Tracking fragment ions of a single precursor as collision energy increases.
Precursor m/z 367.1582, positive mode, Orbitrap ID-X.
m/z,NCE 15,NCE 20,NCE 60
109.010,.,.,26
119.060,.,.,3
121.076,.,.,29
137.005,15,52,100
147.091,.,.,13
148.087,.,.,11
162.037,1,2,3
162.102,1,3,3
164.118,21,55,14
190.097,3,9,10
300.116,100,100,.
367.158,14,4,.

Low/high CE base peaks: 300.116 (C16H18N3OS+) / 137.005 (C7H5OS+).
So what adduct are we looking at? [M+H]+. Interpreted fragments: 300.116 C16H18N3OS+, 190.097 C10H12N3O+, 164.118 C9H14N3+, 148.087 C8H10N3+, 147.091 C9H11N2+, 137.005 C7H5OS+, 121.076 C7H9N2+, 109.010 C6H5S+. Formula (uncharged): C20H22N4OS. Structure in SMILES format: O=C(CC(c1cccs1)n1cccc1)N1CCN(c2ccccn2)CC1.
